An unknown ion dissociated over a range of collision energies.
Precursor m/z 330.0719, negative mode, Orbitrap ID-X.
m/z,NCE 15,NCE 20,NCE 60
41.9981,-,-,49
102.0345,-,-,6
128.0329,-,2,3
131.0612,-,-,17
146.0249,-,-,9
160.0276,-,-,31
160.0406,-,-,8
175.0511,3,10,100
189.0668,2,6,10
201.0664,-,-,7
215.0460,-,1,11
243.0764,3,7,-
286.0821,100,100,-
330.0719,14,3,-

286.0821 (C14H12N3O4-) dominates at low energy and 175.0511 (C9H7N2O2-) at high energy.
adduct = [M-H]-
fragments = 286.0821 C14H12N3O4-, 215.0460 C11H7N2O3-, 189.0668 C10H9N2O2-, 175.0511 C9H7N2O2-, 160.0276 C8H4N2O2-, 131.0612 C8H7N2-, 41.9981 CNO-
formula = C15H13N3O6
smiles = O=C(O)CNc1cccc2c1C(=O)N(C1CCC(=O)NC1=O)C2=O
name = Thalidomide-NH-CH2-COOH
